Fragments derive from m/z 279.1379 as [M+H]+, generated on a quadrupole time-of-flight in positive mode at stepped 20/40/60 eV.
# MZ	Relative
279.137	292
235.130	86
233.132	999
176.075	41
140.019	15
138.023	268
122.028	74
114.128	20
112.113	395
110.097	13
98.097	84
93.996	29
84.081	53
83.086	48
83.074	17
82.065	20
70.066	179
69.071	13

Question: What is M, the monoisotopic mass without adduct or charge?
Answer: 278.1300
Question: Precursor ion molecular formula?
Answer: C11H23N2O4S+
Question: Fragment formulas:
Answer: 233.132 C10H21N2O2S+, 138.023 C3H8NO3S+, 122.028 C3H8NO2S+, 112.113 C7H14N+, 98.097 C6H12N+, 84.081 C5H10N+, 83.086 C6H11+, 70.066 C4H8N+
Question: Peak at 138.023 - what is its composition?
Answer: C3H8NO3S+
Question: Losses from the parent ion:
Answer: CH2O2 (formic acid (or H2O + CO)) to 233.132
Question: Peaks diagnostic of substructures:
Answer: 84.081 = tetrahydropyridinium (piperidine type)
Question: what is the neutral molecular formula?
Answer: C11H22N2O4S
Question: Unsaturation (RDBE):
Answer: 2
Question: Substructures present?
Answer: carboxylic acid; sulfonamide; piperidine
Question: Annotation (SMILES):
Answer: CCC1CCN(S(=O)(=O)N(C)C(C)C(=O)O)CC1
